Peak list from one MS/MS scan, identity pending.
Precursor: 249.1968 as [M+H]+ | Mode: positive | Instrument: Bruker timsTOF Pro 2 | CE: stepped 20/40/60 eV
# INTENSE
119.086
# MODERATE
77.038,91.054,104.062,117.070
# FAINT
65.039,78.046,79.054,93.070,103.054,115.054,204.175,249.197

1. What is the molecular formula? C15H24N2O
2. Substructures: amide; secondary amine; benzene ring
3. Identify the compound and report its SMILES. Cc1ccc(CNC(C)(C(N)=O)C(C)C)cc1C
